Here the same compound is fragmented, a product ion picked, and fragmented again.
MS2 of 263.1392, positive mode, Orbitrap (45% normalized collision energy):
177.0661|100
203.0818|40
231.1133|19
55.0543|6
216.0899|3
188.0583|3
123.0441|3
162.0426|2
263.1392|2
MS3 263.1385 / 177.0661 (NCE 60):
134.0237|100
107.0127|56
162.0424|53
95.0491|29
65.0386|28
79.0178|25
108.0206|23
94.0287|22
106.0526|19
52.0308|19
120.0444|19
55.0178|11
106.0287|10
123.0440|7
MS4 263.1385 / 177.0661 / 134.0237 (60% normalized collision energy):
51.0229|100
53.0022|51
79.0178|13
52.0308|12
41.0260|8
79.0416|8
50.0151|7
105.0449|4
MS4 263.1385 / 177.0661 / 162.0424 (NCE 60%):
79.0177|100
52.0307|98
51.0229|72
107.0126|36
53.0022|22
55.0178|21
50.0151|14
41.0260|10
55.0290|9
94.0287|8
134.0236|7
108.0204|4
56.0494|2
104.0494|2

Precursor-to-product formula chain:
C14H19N2O3+, minus C5H10O gives C9H9N2O2+, minus C2H5N gives C7H4NO2+
C14H19N2O3+, minus C5H10O gives C9H9N2O2+, minus CH3 gives C8H6N2O2+
1. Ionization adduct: [M+H]+
2. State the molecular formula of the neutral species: C14H18N2O3
3. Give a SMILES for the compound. COc1ccc2oc(N3CCC(OC)CC3)nc2c1
